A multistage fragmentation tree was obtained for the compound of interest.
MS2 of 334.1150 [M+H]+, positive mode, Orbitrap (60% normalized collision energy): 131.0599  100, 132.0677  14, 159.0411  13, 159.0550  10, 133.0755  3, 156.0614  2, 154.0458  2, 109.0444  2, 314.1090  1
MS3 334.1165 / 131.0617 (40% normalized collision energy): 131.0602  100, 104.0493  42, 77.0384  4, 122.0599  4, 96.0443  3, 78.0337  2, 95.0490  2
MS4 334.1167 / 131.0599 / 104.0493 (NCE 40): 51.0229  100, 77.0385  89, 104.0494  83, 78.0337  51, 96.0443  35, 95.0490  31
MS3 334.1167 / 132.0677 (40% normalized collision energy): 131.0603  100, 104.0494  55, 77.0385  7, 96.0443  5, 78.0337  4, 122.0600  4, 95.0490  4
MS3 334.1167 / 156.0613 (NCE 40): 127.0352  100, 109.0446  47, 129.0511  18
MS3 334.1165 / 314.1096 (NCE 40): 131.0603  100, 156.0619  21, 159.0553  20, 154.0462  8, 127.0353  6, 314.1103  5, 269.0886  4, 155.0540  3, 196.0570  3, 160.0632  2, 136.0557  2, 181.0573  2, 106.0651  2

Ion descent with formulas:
C17H15F3N3O+, minus C9H8F3NO gives C8H7N2+, minus CHN gives C7H6N+
C17H15F3N3O+, minus C9H7F3NO gives C8H8N2+
C17H15F3N3O+, minus C9H7FN2O gives C8H8F2N+
C17H15F3N3O+, minus FH gives C17H14F2N3O+
Question: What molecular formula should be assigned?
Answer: C17H14F3N3O
Question: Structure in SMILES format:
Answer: C(=O)(Cc1c[nH]c2ncccc12)NCc1ccc(C(F)(F)F)cc1
Question: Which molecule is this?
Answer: 2-{1H-PYRROLO[2,3-B]PYRIDIN-3-YL}-N-{[4-(TRIFLUOROMETHYL)PHENYL]METHYL}ACETAMIDE
